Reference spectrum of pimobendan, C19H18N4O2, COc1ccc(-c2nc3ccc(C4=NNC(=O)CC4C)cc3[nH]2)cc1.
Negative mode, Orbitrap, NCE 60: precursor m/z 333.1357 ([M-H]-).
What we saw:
318.1111 999
233.0586 756
302.0800 490
290.1164 219
222.0665 200
205.0638 192
275.1041 165
248.0695 98
